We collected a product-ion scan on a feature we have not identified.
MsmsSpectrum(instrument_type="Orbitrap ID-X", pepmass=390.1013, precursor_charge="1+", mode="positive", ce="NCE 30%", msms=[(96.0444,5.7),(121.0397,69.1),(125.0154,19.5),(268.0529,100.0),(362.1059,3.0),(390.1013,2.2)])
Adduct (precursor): [M+H]+. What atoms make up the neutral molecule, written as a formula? C22H16ClN3O2. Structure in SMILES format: O=C(Nc1ccncc1)C(=O)c1cn(Cc2ccc(Cl)cc2)c2ccccc12. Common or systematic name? Indibulin.
